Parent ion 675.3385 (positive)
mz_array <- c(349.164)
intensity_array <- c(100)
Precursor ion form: [2M+Na]+. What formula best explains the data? C18H22N4O2. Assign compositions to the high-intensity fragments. 349.164 C18H22N4NaO2+. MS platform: Bruker timsTOF Pro 2. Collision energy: 20 eV. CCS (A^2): 250.0.
